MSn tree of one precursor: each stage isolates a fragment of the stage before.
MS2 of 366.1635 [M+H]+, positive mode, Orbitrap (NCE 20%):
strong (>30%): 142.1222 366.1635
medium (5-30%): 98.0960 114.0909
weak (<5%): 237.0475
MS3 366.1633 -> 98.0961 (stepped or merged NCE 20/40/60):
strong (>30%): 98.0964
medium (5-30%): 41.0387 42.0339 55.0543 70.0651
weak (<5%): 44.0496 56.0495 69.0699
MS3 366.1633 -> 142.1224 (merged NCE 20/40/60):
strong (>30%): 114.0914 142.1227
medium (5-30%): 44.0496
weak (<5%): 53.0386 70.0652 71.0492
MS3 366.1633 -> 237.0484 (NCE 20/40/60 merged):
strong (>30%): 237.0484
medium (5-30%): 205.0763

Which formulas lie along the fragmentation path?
C21H24N3OS+ -(C15H12N2OS)-> C6H12N+
C21H24N3OS+ -(C13H8N2S)-> C8H16NO+
C21H24N3OS+ -(C7H15NO)-> C14H9N2S+
1. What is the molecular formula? C21H23N3OS
2. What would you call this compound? periciazine
3. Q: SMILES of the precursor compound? N#Cc1ccc2c(c1)N(CCCN1CCC(O)CC1)c1ccccc1S2
